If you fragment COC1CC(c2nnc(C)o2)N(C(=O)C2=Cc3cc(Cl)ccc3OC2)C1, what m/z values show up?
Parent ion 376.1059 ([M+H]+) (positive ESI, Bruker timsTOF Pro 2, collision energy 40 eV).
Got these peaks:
strong (>30%): 165.0106 [C9H6ClO+] 193.0057 [C10H6ClO2+]
medium (5-30%): 149.0156 [C9H6Cl+]
Collision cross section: 190.0
